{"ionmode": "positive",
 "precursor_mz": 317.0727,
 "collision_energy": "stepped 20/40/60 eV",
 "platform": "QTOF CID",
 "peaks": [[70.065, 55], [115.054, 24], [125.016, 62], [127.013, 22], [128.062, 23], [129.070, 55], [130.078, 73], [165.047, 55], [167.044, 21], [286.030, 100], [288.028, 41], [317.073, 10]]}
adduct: [M+H]+
neutral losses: CH5N (methylamine) to 286.030
formula: C13H17ClN2O3S
groups: amide; sulfonamide; benzene ring; pyrrolidine; aryl chloride
smiles: CNS(=O)(=O)CC(=O)N1CCCC1c1ccccc1Cl
